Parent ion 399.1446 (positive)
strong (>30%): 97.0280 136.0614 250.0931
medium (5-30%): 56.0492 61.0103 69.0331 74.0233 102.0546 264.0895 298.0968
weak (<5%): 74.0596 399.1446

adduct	[M]+
formula	C15H23N6O5S+
precursor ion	C15H23N6O5S+
fragments	298.0968 C11H16N5O3S+; 264.0895 C10H18NO5S+; 250.0931 C10H12N5O3+; 136.0614 C5H6N5+; 102.0546 C4H8NO2+; 97.0280 C5H5O2+; 69.0331 C4H5O+; 56.0492 C3H6N+
class	5-deoxyribonucleosides / 5-deoxy-5-thionucleosides
np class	Carbohydrates > Nucleosides > Purine nucleos(t)ides
smiles	C[S+](CCC(N)C(=O)O)CC1OC(n2cnc3c(N)ncnc32)C(O)C1O
name	S-adenosyl-L-methionine
reported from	Homo sapiens, Arabidopsis thaliana
instrument	Orbitrap ID-X
collision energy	NCE 15/20/60 merged
